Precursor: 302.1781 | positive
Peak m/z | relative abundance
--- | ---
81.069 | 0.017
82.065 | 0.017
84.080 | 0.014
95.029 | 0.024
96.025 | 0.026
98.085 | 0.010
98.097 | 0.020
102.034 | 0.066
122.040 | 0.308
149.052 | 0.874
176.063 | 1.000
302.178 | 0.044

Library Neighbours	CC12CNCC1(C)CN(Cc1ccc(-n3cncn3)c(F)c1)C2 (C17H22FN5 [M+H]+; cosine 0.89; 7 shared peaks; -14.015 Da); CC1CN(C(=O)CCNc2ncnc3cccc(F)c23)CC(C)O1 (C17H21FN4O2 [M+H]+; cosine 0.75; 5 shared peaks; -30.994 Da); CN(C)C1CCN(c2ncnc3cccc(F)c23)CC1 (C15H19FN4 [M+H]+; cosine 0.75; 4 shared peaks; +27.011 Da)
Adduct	[M+H]+
Formula	C16H20FN5
Fragments	176.063 C9H7FN3+; 122.040 C7H5FN+; 102.034 C7H4N+
Smiles	Fc1cc(CN2CCC3CCC(C2)N3)ccc1-n1cncn1
Instrument	Bruker timsTOF Pro 2
Collision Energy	40 eV
Ccs	173.9
